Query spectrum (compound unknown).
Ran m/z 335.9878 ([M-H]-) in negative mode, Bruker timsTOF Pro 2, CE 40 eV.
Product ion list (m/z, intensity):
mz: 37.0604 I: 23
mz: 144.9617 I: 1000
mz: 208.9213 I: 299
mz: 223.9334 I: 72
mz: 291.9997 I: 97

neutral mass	336.9942
precursor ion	C12H12Cl2NO4S-
fragments	291.9997 C11H12Cl2NO2S-, 223.9334 C6H4Cl2NO2S-, 144.9617 C6H3Cl2-
neutral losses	CO2 (carbon dioxide) to 291.9997
formula	C12H13Cl2NO4S
rdbe	6
groups	carboxylic acid; sulfonamide; benzene ring; piperidine; aryl chloride
name	1-(3,4-dichlorobenzenesulfonyl)piperidine-4-carboxylic acid
smiles	O=C(O)C1CCN(S(=O)(=O)c2ccc(Cl)c(Cl)c2)CC1
